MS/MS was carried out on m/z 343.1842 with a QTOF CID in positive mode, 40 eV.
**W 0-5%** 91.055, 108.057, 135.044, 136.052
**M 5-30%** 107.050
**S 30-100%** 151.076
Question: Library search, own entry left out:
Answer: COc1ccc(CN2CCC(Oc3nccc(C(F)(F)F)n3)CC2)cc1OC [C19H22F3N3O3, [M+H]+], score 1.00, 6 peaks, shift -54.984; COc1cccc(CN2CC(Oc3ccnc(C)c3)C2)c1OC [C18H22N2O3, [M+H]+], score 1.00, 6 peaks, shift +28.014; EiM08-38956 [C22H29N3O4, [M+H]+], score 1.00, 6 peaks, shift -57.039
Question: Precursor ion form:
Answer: [M+H]+
Question: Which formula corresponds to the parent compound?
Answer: C17H24F2N2O3
Question: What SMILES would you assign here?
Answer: COc1ccc(CNC(=O)NCC2CCC(F)(F)CC2)cc1OC
